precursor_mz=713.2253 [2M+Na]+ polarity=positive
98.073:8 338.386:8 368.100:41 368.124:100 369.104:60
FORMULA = C16H18F3NO4
PRECURSOR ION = C32H36F6N2NaO8+
SMILES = O=C(O)C1CCN(C(=O)CCc2ccccc2OC(F)(F)F)CC1
INSTRUMENT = Bruker timsTOF Pro 2
COLLISION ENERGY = 60 eV
CCS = 239.1
